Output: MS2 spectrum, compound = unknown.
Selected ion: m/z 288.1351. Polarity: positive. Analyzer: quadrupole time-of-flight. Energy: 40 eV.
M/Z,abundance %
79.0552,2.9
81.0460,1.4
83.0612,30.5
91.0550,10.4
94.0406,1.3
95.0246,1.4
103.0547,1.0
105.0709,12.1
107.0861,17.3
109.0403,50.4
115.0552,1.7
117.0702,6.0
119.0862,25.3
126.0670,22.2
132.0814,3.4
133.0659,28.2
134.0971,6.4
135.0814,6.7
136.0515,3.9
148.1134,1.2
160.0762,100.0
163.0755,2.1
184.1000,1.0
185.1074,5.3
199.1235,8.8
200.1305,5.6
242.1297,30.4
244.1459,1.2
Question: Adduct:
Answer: [M+H]+
Question: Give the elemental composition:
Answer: C15H17N3O3
Question: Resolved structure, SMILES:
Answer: O=C(NC(C(=O)O)c1cc(C)cc(C)c1)c1ccnn1C
